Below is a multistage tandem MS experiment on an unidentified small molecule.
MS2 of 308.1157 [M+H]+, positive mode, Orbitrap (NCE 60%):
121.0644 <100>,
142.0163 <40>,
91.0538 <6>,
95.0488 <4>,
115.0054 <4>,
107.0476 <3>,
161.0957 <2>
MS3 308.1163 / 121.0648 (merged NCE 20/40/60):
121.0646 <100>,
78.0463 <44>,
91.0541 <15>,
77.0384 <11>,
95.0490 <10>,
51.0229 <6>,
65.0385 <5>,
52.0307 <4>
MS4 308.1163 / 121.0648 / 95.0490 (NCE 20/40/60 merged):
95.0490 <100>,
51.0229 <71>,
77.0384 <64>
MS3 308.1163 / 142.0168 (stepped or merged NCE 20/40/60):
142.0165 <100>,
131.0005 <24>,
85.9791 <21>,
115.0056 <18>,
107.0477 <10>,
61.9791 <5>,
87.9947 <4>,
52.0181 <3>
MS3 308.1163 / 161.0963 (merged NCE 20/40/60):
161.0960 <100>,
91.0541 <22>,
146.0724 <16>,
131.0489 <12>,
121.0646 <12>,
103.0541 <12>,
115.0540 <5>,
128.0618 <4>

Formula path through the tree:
C15H19ClN3O2+, minus C7H10ClN3O gives C8H9O+, minus C2H2 gives C6H7O+
C15H19ClN3O2+, minus C10H14O2 gives C5H5ClN3+
C15H19ClN3O2+, minus C4H6ClN3O gives C11H13O+
Question: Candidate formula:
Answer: C15H18ClN3O2
Question: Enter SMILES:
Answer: COc1ccc(CC(C)(O)CNc2ncc(Cl)cn2)cc1
